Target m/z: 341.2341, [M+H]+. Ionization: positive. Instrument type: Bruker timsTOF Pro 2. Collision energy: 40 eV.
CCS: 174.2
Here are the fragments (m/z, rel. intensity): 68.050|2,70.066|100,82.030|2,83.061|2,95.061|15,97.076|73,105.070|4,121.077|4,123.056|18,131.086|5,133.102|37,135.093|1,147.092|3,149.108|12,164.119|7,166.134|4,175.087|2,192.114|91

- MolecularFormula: C20H28N4O
- Propose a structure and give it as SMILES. Cc1cccc(C)c1CCNC(=O)N1CCCC1Cc1ccnn1C
- Give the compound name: (2S)-N-[2-(2,6-dimethylphenyl)ethyl]-2-[(1-methyl-1H-pyrazol-5-yl)methyl]pyrrolidine-1-carboxamide
